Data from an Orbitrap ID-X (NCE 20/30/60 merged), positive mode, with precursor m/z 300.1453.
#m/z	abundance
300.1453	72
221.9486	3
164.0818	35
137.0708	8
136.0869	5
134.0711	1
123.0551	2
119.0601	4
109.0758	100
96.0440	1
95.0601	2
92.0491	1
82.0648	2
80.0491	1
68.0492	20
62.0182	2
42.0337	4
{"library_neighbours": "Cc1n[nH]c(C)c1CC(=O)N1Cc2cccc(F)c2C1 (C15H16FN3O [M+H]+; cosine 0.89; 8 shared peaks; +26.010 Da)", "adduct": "[M+H]+", "neutral_mass": "299.1382", "formula": "C15H17N5O2", "fragments": "164.0818 C8H10N3O+, 137.0708 C7H9N2O+, 109.0758 C6H9N2+", "rdbe": "10", "smiles": "N(C(=O)Cc1cn(C)nc1C)c1cn(C)nc1-c1ccco1"}
